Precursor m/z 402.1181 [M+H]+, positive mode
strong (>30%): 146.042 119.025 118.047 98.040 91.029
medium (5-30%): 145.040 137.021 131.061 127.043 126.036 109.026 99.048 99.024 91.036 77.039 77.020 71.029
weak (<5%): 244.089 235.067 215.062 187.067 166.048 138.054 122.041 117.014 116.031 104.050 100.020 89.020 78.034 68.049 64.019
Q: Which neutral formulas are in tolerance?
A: C11H16ClF4N9O (+1.4 ppm), C19H14F3N5O2 (+2.2 ppm), C9H21ClF4N7O2P (-2.7 ppm), C9H24Cl2F2N7O2P (+8.5 ppm); 165 CHNOPSFCl formulas within 10 ppm
Q: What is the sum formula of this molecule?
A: C19H14F3N5O2
Q: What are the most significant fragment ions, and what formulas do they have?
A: 145.040 C8H5N2O+; 131.061 C8H7N2+; 118.047 C5H6F2N+; 109.026 C4H4F3+; 91.036 C4H5F2+; 91.029 C5H3N2+; 77.039 C6H5+; 77.020 C3H3F2+
Q: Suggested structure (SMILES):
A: N#Cc1ccc(C(=O)N2CCC(c3nc(-c4ccccc4)no3)(C(F)(F)F)C2)[nH]1
Q: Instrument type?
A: Bruker timsTOF Pro 2
Q: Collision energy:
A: 60 eV
Q: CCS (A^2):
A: 186.4
